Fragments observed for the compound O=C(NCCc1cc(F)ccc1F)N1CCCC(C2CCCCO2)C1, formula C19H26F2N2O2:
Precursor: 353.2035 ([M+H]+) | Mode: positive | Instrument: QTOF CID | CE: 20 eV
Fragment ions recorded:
strong (>30%) at m/z 196.1336, 353.2039.
medium (5-30%) at m/z 151.1121, 168.1386, 170.1543.
weak (<5%) at m/z 110.0967, 135.1172, 152.1437, 178.1231.
Collision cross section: 175.3
